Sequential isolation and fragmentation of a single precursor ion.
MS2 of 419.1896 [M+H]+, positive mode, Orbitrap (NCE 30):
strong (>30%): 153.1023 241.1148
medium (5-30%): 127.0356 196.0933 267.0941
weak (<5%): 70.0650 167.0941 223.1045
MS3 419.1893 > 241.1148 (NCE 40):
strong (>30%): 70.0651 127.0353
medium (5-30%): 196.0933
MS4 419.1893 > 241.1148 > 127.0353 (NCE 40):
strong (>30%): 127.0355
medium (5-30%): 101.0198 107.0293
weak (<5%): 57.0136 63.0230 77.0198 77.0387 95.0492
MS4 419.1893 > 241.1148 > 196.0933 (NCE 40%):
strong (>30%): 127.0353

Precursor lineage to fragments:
C21H25F2N4O3+ -(C9H10N2O2)-> C12H15F2N2O+ -(C5H10N2O)-> C7H5F2+
C21H25F2N4O3+ -(C9H10N2O2)-> C12H15F2N2O+ -(CH3NO)-> C11H12F2N+
formula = C21H24F2N4O3
smiles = O=C(NCc1noc2c1CCCC2)NC1CCCN(Cc2ccc(F)cc2F)C1=O
